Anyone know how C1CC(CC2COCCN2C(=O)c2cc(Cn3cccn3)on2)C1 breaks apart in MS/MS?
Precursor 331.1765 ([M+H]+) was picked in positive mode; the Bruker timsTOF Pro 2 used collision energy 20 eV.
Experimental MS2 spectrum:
88.039 (13);
95.086 (100);
114.055 (26);
150.067 (7);
182.118 (21);
219.088 (35);
263.140 (9);
331.177 (44)
Ion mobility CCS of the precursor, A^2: 177.7
